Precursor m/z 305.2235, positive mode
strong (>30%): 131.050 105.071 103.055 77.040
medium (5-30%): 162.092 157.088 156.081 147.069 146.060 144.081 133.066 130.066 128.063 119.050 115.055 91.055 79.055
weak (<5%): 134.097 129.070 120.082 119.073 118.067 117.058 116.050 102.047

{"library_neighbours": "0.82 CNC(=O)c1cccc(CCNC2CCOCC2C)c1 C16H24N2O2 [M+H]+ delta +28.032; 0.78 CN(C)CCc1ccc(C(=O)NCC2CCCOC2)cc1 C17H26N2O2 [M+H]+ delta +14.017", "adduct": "[M+H]+", "candidate_formulas": "C18H28N2O2 (+3.8 ppm), C15H32N2O2S (-7.3 ppm), C13H26F2N6 (-8.1 ppm); 10 CHNOPSFCl formulas within 10 ppm", "formula": "C18H28N2O2", "fragments": "144.081 C10H10N+, 131.050 C9H7O+, 105.071 C8H9+, 103.055 C8H7+, 77.040 C6H5+", "diagnostic_ions": "91.055 = benzyl/tropylium, 77.040 = phenyl", "smiles": "CNC(=O)c1cccc(CCNC2CC(C)(C)OC2(C)C)c1", "instrument": "Bruker timsTOF Pro 2", "collision_energy": "60 eV", "ccs": "175.9"}
